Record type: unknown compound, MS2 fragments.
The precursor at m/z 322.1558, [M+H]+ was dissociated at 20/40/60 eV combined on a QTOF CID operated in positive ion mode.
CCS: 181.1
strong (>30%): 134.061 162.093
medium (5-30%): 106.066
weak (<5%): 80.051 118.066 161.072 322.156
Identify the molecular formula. C19H19N3O2
Molecular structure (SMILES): O=C(NC1CCCOC1c1ccncc1)c1cc2ccccn2c1
